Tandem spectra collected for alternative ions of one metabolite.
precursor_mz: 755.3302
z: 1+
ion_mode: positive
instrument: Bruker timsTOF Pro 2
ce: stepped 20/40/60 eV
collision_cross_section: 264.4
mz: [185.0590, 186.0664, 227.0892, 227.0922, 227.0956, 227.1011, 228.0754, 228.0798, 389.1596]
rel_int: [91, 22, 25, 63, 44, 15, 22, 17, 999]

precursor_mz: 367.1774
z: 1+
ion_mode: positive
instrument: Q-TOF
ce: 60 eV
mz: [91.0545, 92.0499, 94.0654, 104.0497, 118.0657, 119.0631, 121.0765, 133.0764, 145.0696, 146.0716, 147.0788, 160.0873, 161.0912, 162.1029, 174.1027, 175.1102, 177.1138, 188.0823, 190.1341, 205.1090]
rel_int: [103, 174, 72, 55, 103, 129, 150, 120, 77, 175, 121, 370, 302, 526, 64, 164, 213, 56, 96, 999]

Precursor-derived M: 366.1705 from 755.3302 as [2M+Na]+, 366.1701 from 367.1774 as [M+H]+.
Chemical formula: C20H22N4O3
Main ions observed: from the [M+H]+ precursor, 205.1090 C10H13N4O+, 177.1138 C9H13N4+, 162.1029 C9H12N3+, 160.0873 C9H10N3+, 146.0716 C8H8N3+
Give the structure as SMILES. CCC(NC(=O)c1cc(C)nc2c1c(C)nn2C)(C(=O)O)c1ccccc1
